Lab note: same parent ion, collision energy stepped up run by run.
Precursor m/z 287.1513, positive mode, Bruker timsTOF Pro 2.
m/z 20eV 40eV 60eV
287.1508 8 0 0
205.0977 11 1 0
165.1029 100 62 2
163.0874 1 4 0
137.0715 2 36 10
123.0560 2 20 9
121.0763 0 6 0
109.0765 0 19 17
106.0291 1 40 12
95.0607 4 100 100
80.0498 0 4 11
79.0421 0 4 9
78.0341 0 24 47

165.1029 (C9H13N2O+) dominates at low energy and 95.0607 (C5H7N2+) at high energy.
Adduct: [M+H]+
Fragments: 205.0977 C11H13N2O2+, 165.1029 C9H13N2O+, 137.0715 C7H9N2O+, 123.0560 C6H7N2O+, 109.0765 C6H9N2+, 106.0291 C6H4NO+, 95.0607 C5H7N2+, 80.0498 C5H6N+
Formula: C15H18N4O2
Smiles: Cn1cc(C2OCCCC2NC(=O)c2ccncc2)cn1
